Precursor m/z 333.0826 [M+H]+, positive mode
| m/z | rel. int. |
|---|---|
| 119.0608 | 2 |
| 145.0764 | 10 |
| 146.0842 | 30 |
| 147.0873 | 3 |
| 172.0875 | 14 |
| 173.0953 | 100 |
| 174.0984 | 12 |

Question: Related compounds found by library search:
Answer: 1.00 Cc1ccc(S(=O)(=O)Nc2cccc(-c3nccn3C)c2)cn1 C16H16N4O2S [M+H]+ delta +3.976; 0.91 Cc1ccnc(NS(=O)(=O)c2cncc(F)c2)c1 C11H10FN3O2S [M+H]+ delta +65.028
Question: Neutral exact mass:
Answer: 332.0743
Question: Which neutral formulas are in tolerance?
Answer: C14H12N4O6 (-1.1 ppm), C9H13ClN8O4 (+1.5 ppm), C15H13FN4O2S (+3.0 ppm), C18H12N4OS (+6.4 ppm); 88 CHNOPSFCl formulas within 10 ppm
Question: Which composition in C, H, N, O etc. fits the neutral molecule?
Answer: C15H13FN4O2S
Question: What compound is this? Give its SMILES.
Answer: Cn1ccnc1-c1cccc(NS(=O)(=O)c2cncc(F)c2)c1
Question: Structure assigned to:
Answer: 5-fluoro-N-[3-(1-methyl-1H-imidazol-2-yl)phenyl]pyridine-3-sulfonamide
Question: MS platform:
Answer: Bruker timsTOF Pro 2
Question: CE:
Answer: 40 eV
Question: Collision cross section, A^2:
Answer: 174.2
